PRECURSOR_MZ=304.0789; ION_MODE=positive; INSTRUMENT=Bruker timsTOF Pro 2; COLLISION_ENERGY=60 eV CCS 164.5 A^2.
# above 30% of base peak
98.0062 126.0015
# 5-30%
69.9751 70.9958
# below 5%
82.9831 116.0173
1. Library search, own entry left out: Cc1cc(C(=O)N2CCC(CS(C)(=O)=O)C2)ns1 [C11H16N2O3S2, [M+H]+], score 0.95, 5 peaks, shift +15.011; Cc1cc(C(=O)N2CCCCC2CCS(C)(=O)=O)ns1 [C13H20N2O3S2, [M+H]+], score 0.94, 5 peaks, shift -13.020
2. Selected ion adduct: [M+H]+
3. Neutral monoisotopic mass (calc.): 303.0711
4. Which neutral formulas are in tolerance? C13H12F3NO4 (-0.7 ppm), C11H17N3O3S2 (+1.6 ppm), C8H16ClF2N5OS (-5.3 ppm); 50 CHNOPSFCl formulas within 10 ppm
5. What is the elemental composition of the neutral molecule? C11H17N3O3S2
6. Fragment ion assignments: 126.0015 C5H4NOS+; 98.0062 C4H4NS+; 70.9958 C3H3S+
7. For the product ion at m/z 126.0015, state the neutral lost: C6H14N2O2S
8. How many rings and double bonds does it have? 5
9. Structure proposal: Cc1cc(C(=O)N2CC(C)C(CS(N)(=O)=O)C2)ns1
10. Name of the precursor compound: rac-[(3R,4R)-4-methyl-1-(5-methyl-1,2-thiazole-3-carbonyl)pyrrolidin-3-yl]methanesulfonamide
